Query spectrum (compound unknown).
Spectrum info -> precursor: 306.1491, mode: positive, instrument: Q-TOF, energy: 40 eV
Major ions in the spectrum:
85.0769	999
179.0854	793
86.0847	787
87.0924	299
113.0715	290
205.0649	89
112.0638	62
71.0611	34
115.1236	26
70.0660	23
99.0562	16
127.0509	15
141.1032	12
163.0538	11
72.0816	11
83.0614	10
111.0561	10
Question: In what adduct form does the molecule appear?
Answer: [M+H]+
Question: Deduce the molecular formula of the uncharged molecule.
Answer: C12H23N3O4S
Question: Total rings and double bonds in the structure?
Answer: 3
Question: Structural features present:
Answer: sulfonamide; urea; piperazine
Question: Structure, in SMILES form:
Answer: CCS(=O)(=O)N1CCN(C(=O)NC2CCOCC2)CC1
